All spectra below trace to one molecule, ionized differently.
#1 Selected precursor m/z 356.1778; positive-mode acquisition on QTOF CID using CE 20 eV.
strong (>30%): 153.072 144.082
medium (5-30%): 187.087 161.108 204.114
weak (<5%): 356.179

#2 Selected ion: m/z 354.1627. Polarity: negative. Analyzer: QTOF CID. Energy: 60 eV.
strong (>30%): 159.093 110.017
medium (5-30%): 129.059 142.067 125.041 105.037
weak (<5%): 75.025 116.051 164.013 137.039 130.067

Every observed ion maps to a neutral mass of 355.1705 from 356.1778 as [M+H]+; 355.1700 from 354.1627 as [M-H]-.
{"formula": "C20H22FN3O2", "fragments": "from the [M+H]+ precursor, 204.114 C11H14N3O+, 187.087 C11H11N2O+, 153.072 C9H10FO+", "smiles": "COc1ccc(C(C)NC(=O)NCCc2c[nH]c3ccccc23)cc1F"}
